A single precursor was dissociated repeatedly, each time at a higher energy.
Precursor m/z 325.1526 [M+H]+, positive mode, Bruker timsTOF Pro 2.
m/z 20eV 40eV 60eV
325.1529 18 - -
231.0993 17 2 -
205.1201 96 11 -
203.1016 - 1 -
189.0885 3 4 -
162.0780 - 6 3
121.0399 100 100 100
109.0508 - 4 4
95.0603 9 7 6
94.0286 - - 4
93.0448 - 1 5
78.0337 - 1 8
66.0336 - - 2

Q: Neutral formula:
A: C15H16N8O
Q: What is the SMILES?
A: O=C(Nc1cccnc1)N1CCN(c2cncc3ncnn23)CC1
